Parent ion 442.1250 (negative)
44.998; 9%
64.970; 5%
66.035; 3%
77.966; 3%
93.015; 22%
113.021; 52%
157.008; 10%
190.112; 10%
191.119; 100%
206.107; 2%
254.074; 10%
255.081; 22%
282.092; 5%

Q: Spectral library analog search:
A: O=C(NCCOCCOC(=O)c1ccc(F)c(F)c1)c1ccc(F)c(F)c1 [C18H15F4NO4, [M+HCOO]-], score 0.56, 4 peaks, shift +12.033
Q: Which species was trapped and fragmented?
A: [M+HCOO]-
Q: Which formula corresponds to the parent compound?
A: C18H21F2N3O3S
Q: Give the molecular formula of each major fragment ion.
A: 191.119 C11H15N2O-; 190.112 C11H14N2O-; 113.021 C6H3F2-; 93.015 C6H2F-; 64.970 HO2S-
Q: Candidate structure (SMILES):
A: CC(C)CN1CCn2cc(S(=O)(=O)NCc3ccc(F)cc3F)cc2C1=O
Q: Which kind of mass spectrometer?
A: Orbitrap ID-X
Q: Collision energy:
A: 60% (normalized)
